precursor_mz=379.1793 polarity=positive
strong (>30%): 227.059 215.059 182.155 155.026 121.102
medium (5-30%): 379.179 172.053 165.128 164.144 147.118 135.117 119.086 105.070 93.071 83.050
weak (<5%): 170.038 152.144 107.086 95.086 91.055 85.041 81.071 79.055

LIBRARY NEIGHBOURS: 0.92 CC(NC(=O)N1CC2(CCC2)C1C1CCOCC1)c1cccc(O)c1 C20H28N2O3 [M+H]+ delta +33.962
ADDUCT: [M+H]+
NEUTRAL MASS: 378.1710
CANDIDATE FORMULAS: C15H30ClF3N2OS (+0.2 ppm), C17H30O7S (+2.1 ppm), C20H27ClN2O3 (+2.7 ppm), C26H22N2O (-3.1 ppm); 83 CHNOPSFCl formulas within 10 ppm
FORMULA: C20H27ClN2O3
RDBE: 8
SMILES: COc1cc(CNC(=O)N2CC3(CCC3)C2C2CCOCC2)ccc1Cl
NAME: N-[(4-chloro-3-methoxyphenyl)methyl]-1-(oxan-4-yl)-2-azaspiro[3.3]heptane-2-carboxamide
INSTRUMENT: Bruker timsTOF Pro 2
COLLISION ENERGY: 20 eV
CCS: 195.2
